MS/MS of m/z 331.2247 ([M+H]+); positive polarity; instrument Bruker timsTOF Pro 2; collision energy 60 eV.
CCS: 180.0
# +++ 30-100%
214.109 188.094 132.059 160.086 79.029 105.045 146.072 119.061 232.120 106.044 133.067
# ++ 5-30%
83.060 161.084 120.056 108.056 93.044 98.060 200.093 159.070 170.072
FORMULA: C17H26N6O
SMILES: Cc1ccn(-c2ccc(NCC3CN(CC(C)C)CCO3)nn2)n1
NAME: 6-(3-methyl-1H-pyrazol-1-yl)-N-{[4-(2-methylpropyl)morpholin-2-yl]methyl}pyridazin-3-amine
